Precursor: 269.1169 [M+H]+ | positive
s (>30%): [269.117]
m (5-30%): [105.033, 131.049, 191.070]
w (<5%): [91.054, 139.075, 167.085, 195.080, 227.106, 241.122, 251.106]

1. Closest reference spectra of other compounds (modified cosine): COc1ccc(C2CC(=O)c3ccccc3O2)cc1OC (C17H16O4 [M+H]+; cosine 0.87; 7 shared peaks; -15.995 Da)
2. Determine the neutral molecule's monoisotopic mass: 268.1099
3. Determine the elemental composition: C17H16O3
4. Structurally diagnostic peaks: 105.033 = benzoyl; 91.054 = benzyl/tropylium
5. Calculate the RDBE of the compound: 10
6. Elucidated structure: COc1ccc(C=CC(=O)c2ccccc2)cc1OC
7. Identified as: 3,4-Dimethoxychalcone
8. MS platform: Orbitrap ID-X
9. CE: NCE 20
